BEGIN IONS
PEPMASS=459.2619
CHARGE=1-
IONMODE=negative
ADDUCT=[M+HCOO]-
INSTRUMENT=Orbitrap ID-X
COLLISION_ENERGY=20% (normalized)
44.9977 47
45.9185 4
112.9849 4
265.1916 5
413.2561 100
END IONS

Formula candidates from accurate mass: C22H42Cl2F2 (+1.3 ppm), C23H34N4O3 (+1.5 ppm), C21H39N2O4P (-2.5 ppm), C21H31FN8 (-4.5 ppm); 28 CHNOPSFCl formulas within 5 ppm. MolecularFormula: C23H34N4O3. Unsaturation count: 9. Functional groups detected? amide, pyridine. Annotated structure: O=C(C)Nc1ccc(CNC(=O)C2CCC(NC(=O)CC3CCCCC3)CC2)cn1.
